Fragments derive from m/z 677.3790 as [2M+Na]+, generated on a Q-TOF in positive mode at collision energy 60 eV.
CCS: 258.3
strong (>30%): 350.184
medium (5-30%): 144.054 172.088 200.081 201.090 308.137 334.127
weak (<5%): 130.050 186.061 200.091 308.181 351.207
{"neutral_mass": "327.1947", "formula": "C19H25N3O2", "fragments": "350.184 C19H25N3NaO2+; 308.137 C16H19N3NaO2+; 144.054 C6H7N3Na+", "groups": "amide, benzene ring, pyrazole", "smiles": "Cc1ccc(C(C)C)c(OC(C)C(=O)N2CCc3[nH]ncc3C2)c1", "name": "2-[5-methyl-2-(propan-2-yl)phenoxy]-1-{1H,4H,5H,6H,7H-pyrazolo[4,3-c]pyridin-5-yl}propan-1-one"}
